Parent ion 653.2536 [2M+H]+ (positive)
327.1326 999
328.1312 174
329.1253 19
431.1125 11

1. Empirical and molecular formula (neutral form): C16H17F3N2O2
2. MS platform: Bruker timsTOF Pro 2
3. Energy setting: 20 eV
